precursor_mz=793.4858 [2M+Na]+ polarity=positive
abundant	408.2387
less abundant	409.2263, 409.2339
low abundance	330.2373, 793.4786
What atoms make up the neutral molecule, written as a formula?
C21H31N5O2
How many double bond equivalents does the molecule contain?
9
Which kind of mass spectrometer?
Bruker timsTOF Pro 2
Energy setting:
20 eV
CCS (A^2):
277.3
